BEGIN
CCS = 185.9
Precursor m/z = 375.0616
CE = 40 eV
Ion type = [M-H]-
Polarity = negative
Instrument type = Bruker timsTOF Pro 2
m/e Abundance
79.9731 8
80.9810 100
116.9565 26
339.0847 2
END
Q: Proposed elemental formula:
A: C15H21ClN2O3S2
Q: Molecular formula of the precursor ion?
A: C15H20ClN2O3S2-
Q: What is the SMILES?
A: CN(CC(=O)NCCC1=CCCCC1)S(=O)(=O)c1ccc(Cl)s1
